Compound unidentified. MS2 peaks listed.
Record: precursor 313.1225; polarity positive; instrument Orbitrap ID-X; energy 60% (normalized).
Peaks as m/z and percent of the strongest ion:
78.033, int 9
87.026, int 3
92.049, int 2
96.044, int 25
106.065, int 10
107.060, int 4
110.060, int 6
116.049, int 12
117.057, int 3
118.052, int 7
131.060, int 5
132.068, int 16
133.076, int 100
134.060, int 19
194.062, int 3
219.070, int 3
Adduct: [M+H]+
Formula: C15H16N6S
Smiles: CSc1ncc(C#N)c(N(C)C2CN(c3ccccn3)C2)n1
